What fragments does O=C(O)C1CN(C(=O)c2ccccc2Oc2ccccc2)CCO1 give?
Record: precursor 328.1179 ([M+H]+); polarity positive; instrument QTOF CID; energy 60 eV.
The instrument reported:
m/z,rel. int.,ion
197.0599,100,C13H9O2+
169.0637,7,C12H9O+
168.0581,12,C12H8O+
141.0707,61,C11H9+
139.0547,2,C11H7+
121.0289,11,C7H5O2+
115.0547,52,
77.0388,22,C6H5+
Ion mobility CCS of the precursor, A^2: 173.2
